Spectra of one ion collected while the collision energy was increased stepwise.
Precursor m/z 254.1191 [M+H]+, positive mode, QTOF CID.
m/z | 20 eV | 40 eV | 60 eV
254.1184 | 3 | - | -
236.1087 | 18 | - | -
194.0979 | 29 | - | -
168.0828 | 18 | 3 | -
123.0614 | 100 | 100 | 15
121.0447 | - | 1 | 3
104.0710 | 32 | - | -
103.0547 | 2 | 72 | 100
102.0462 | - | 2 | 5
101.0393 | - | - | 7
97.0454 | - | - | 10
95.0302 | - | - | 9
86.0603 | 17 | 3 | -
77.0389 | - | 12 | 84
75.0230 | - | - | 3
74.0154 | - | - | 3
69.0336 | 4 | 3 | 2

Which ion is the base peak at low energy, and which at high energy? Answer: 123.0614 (C8H8F+) and 103.0547 (C8H7+), respectively.
Write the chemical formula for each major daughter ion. 236.1087 C13H15FNO2+, 194.0979 C11H13FNO+, 168.0828 C9H11FNO+, 123.0614 C8H8F+, 104.0710 C4H10NO2+, 103.0547 C8H7+, 97.0454 C6H6F+, 86.0603 C4H8NO+
What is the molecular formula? C13H16FNO3
What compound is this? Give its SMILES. CC(CC(=O)O)NC(=O)C(C)c1cccc(F)c1
